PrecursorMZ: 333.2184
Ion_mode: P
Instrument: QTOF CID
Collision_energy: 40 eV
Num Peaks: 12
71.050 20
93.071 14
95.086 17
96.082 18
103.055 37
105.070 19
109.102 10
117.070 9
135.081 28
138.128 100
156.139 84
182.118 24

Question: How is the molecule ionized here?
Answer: [M+H]+
Question: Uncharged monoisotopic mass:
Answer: 332.2100
Question: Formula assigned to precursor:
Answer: C19H29N2O3+
Question: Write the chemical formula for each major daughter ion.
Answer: 182.118 C10H16NO2+; 156.139 C9H18NO+; 138.128 C9H16N+; 135.081 C9H11O+; 103.055 C8H7+
Question: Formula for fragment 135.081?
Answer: C9H11O+
Question: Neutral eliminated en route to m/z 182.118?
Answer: C9H13NO
Question: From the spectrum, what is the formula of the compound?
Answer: C19H28N2O3
Question: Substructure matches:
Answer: methoxy; urea; benzene ring; piperidine
Question: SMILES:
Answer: C1CCOC1C1CCN(C(=O)NC(COC)c2ccccc2)CC1
